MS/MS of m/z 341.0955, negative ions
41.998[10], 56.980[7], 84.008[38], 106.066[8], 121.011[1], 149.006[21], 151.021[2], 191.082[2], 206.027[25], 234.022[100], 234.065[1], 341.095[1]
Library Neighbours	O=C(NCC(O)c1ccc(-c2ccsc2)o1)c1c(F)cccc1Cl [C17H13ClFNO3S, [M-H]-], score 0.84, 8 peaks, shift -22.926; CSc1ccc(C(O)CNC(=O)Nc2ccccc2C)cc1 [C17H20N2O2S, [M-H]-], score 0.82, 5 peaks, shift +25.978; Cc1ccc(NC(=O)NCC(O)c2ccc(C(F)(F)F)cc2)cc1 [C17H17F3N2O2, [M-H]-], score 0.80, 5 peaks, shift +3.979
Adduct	[M-H]-
Candidate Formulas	C15H22ClF3OS (-1.2 ppm), C17H20ClFO4 (-1.9 ppm), C19H19O4P (+2.0 ppm), C18H18N2O3S (-3.0 ppm), C10H20ClFN6O2S (-3.9 ppm); 45 CHNOPSFCl formulas within 5 ppm
Formula	C18H18N2O3S
Precursor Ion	C18H17N2O3S-
Fragments	234.022 C11H8NO3S-, 206.027 C10H8NO2S-, 84.008 C3H2NO2-
Smiles	Cc1ccccc1NC(=O)NCC(O)c1ccc(-c2ccco2)s1
Instrument	Orbitrap ID-X
Collision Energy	merged NCE 15/20/60
